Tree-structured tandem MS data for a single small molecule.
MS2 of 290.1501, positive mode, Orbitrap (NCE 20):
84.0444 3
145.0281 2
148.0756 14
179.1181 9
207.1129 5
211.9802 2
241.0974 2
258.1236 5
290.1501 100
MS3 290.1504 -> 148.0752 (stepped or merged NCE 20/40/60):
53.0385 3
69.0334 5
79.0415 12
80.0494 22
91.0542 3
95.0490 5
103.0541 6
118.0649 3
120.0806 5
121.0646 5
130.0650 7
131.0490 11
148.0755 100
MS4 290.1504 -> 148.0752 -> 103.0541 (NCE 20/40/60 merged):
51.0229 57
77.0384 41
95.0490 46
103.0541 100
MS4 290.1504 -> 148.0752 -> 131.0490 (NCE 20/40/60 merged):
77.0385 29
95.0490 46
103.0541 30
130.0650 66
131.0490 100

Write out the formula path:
C15H20N3O3+ -(C6H10N2O2)-> C9H10NO+ -(CH3NO)-> C8H7+
C15H20N3O3+ -(C6H10N2O2)-> C9H10NO+ -(H3N)-> C9H7O+
Selected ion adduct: [M+H]+
Provide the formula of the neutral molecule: C15H19N3O3
Top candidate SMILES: CN(C(=O)C1CCC(=O)N1)C1CCOC1c1cccnc1
